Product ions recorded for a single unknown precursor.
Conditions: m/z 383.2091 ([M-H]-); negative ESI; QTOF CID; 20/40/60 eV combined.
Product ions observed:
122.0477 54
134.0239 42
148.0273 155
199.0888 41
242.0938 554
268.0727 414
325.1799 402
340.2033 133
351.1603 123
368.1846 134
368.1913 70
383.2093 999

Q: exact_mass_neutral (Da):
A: 384.2161
Q: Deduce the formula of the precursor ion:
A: C21H27N4O3-
Q: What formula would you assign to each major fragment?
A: 368.1846 C20H24N4O3-; 351.1603 C20H21N3O3-; 340.2033 C20H26N3O2-; 268.0727 C14H10N3O3-; 148.0273 C7H4N2O2-
Q: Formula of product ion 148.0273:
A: C7H4N2O2-
Q: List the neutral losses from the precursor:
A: CH3 (a methyl radical) to 368.1846; CHNO (isocyanic acid) to 340.2033
Q: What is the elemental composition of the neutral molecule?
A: C21H28N4O3
Q: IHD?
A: 10
Q: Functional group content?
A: amide; methoxy; urea; benzene ring
Q: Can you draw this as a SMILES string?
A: COc1ccc(NC(=O)c2cc(C)n(C3CCCCC3)c2C)cc1NC(N)=O
